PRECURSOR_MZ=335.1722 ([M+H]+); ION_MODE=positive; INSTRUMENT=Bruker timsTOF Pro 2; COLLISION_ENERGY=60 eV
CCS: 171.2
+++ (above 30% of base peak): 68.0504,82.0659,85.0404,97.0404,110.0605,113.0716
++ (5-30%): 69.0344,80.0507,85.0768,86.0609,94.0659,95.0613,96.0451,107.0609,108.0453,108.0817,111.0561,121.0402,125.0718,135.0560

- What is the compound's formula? C16H22N4O4
- Mass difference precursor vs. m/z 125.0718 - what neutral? C10H14N2O3
- Structural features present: amide, pyrazole
- Compound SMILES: CCn1cc(OC2COCC2NC(=O)Cc2c(C)noc2C)cn1
